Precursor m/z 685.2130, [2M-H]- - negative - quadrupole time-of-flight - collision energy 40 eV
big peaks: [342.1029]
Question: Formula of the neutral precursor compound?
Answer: C16H17N5O2S
Question: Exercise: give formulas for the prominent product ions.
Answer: 342.1029 C16H16N5O2S-
